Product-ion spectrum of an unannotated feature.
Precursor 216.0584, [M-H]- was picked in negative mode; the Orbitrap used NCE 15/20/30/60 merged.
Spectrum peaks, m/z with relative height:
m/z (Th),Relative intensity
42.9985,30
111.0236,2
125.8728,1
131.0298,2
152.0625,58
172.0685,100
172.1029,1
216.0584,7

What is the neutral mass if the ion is [M-H]-? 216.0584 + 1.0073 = 217.0657 Da.
The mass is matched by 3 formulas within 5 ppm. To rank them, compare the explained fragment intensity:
C8H9F2N3O2 -2.8 ppm, 99%
C11H8FN3O +2.5 ppm, 47%
C13H12ClN -0.7 ppm, 31%
Evidence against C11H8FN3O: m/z 172.0685 is matched only by C7H8F2N3- from C8H9F2N3O2.
With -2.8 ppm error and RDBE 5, C8H9F2N3O2 fits the fragments better than the alternatives.
Key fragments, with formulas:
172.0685 C7H8F2N3-, loss of carbon dioxide (CO2)
152.0625 C7H7FN3-, loss of CHFO2
Bond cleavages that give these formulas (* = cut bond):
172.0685 *C1CCc2nnc(C(F)F)n2C1
The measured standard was 3-(difluoromethyl)-5H,6H,7H,8H-[1,2,4]triazolo[4,3-a]pyridine-6-carboxylic acid (C8H9F2N3O2), SMILES O=C(O)C1CCc2nnc(C(F)F)n2C1.
Chiral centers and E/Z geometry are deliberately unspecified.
